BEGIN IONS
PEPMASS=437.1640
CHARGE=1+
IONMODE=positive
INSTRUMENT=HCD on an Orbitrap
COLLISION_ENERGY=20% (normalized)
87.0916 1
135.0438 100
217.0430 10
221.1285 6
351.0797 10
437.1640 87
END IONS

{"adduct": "[M+H]+", "formula": "C23H24N4O3S", "fragments": "221.1285 C12H17N2O2+, 217.0430 C11H9N2OS+, 135.0438 C8H7O2+", "smiles": "O=C(Cc1csc(Nc2ccccc2)n1)N1CCN(Cc2ccc3c(c2)OCO3)CC1"}
